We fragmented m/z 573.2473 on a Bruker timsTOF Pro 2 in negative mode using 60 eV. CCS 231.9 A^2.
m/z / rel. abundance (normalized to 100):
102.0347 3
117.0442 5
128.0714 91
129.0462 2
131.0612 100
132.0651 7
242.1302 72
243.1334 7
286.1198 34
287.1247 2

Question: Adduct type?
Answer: [2M-H]-
Question: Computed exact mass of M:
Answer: 287.1270
Question: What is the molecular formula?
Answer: C15H17N3O3
Question: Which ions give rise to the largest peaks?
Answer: 286.1198 C15H16N3O3-; 242.1302 C14H16N3O-; 131.0612 C8H7N2-; 128.0714 C6H10NO2-; 117.0442 C7H5N2-
Question: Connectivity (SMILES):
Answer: CC1CN(C(=O)Cn2ncc3ccccc32)CC1C(=O)O
